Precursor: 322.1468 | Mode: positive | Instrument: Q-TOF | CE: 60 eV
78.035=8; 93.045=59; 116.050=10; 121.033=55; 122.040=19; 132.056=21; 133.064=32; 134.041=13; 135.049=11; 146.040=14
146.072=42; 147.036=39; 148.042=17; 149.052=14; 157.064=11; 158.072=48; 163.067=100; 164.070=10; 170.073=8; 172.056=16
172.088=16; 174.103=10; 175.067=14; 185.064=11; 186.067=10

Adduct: [M+H]+
Formula: C18H16FN5
Smiles: N#Cc1c(F)cccc1N1CCCC(c2nnc3ccccn23)C1
Name: 2-fluoro-6-(3-{[1,2,4]triazolo[4,3-a]pyridin-3-yl}piperidin-1-yl)benzonitrile
